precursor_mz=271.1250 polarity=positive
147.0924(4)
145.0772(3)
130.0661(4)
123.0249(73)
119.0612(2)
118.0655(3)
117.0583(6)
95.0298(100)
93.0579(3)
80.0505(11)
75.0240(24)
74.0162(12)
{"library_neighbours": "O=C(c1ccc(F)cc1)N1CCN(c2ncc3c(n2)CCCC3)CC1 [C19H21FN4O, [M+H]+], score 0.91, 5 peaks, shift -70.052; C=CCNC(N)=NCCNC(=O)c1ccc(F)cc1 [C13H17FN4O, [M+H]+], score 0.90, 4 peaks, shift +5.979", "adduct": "[M+H]+", "neutral_mass": "270.1168", "candidate_formulas": "C18H19Cl (+0.7 ppm), C14H20FO2P (-2.9 ppm), C16H15FN2O (+3.3 ppm), C12H24Cl2O2 (+8.8 ppm); 24 CHNOPSFCl formulas within 10 ppm", "formula": "C16H15FN2O", "fragments": "123.0249 C7H4FO+, 118.0655 C8H8N+, 95.0298 C6H4F+", "rdbe": "10", "smiles": "O=C(c1ccccc1F)N1CCCC1c1cccnc1", "name": "3-[1-(2-fluorobenzoyl)pyrrolidin-2-yl]pyridine", "instrument": "Bruker timsTOF Pro 2", "collision_energy": "60 eV", "ccs": "162.5"}
